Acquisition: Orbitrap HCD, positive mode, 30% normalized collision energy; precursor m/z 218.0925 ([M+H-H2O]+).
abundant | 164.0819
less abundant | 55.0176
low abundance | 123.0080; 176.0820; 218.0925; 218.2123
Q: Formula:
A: C11H13N3O3
Q: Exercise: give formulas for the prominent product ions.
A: 164.0819 C8H10N3O+; 55.0176 C3H3O+
Q: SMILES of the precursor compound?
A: Cc1cc(=O)n(CCC(=O)O)c2nn(C)cc12
